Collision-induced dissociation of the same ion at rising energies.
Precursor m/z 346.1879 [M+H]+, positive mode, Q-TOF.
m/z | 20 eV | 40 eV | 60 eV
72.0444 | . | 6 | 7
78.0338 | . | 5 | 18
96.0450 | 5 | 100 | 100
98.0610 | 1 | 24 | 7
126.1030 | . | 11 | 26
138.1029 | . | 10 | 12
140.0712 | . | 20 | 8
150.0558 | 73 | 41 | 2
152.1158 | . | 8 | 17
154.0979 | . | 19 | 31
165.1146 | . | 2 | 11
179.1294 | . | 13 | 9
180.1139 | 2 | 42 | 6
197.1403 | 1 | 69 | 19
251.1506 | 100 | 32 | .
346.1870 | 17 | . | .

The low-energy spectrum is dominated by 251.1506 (C12H19N4O2+), the high-energy spectrum by 96.0450 (C5H6NO+).
Candidate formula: C17H23N5O3. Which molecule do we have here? 1-(3-oxo-3-{2-[3-(propan-2-yl)-1H-1,2,4-triazol-5-yl]morpholin-4-yl}propyl)-1,2-dihydropyridin-2-one. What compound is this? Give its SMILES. CC(C)c1n[nH]c(C2CN(C(=O)CCn3ccccc3=O)CCO2)n1.
